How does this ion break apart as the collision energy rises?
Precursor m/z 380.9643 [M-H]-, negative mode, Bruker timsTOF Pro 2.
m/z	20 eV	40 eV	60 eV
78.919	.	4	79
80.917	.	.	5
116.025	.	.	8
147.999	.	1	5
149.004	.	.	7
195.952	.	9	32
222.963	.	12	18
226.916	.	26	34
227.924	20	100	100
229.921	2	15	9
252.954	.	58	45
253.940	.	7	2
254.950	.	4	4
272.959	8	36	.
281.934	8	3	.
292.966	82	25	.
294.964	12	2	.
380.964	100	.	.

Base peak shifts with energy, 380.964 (C11H9BrF3N4OS-) first, then 227.924 (C6H3BrN3S-) at the top of the ramp.
Fragments: 227.924 C6H3BrN3S-; 195.952 C6H3BrN3-; 78.919 Br-
Formula: C11H10BrF3N4OS
Smiles: c1(SC(C)C(=O)NCC(F)(F)F)nc2cc(Br)cnc2[nH]1
